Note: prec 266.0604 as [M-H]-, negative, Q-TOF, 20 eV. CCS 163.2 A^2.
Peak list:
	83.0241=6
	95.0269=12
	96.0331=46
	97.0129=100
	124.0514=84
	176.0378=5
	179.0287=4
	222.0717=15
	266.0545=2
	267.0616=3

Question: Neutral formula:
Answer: C11H13N3O3S
Question: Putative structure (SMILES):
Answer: Cc1noc(CN(C)Cc2ccsc2C(=O)O)n1
Question: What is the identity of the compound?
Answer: 3-({methyl[(3-methyl-1,2,4-oxadiazol-5-yl)methyl]amino}methyl)thiophene-2-carboxylic acid
